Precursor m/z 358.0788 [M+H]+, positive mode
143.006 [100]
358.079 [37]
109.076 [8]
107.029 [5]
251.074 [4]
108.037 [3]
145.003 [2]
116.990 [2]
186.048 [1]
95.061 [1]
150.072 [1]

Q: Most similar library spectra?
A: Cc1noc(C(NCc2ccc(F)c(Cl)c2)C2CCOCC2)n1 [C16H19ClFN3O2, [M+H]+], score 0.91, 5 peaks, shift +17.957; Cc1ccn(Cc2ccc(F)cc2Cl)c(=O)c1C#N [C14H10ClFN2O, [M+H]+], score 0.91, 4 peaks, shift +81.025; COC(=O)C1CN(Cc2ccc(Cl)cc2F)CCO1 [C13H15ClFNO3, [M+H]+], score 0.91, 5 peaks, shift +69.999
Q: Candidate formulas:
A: C15H17ClFN3O2S (+0.3 ppm), C11H7F4N9O (+1.6 ppm), C24H8FN3 (+3.6 ppm), C14H20N3O2PS2 (-5.4 ppm), C10H17F2N5O3S2 (-7.2 ppm); 119 CHNOPSFCl formulas within 10 ppm
Q: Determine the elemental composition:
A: C15H17ClFN3O2S
Q: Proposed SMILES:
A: Cn1cc(C2CS(=O)(=O)CCN2Cc2c(F)cccc2Cl)cn1
Q: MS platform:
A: Bruker timsTOF Pro 2
Q: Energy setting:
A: stepped 20/40/60 eV
Q: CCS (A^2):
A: 176.7
